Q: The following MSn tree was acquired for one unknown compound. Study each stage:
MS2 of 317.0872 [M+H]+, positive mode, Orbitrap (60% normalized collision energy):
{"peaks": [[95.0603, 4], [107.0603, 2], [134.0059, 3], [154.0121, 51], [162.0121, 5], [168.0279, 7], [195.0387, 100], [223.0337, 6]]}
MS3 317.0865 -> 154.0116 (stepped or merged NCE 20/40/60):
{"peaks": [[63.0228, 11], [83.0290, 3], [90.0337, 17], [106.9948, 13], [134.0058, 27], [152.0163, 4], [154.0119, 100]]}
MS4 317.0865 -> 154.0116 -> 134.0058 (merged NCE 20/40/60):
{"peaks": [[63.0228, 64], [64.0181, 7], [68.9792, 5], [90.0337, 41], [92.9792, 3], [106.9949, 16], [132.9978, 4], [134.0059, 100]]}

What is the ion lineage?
C15H14FN4OS+ -(C8H9N3O)-> C7H5FNS+ -(FH)-> C7H4NS+
formula	C15H13FN4OS
smiles	CN(CC(=O)Nc1cccnc1)c1nc2c(F)cccc2s1
